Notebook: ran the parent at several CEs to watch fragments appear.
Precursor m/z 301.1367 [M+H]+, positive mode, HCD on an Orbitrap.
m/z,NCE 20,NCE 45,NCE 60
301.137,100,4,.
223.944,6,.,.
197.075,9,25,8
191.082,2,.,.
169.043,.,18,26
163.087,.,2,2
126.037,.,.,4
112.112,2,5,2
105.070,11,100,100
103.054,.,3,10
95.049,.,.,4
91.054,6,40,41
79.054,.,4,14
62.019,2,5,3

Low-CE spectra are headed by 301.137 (C17H21N2OS+); high-CE spectra are headed by 105.070 (C8H9+).
- Formula: C17H20N2OS
- Any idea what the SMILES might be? CCSc1nc(=O)n(CCc2ccccc2)c2c1CCC2
- Structure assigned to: 4-(ethylsulfanyl)-1-(2-phenylethyl)-1,5,6,7-tetrahydro-2H-cyclopenta[d]pyrimidin-2-one
